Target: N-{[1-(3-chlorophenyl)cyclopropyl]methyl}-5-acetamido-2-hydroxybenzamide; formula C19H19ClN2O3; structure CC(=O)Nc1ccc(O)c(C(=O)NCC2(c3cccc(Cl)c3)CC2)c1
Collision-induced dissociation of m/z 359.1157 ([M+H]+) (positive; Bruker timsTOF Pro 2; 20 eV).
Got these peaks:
strong (>30%): 178.0501 [C9H8NO3+] 182.0733 [C10H13ClN+]
medium (5-30%): 195.0770 [C9H11N2O3+] 359.1164 [C19H20ClN2O3+]
weak (<5%): 165.0471 [C10H10Cl+]
Ion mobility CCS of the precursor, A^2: 183.6
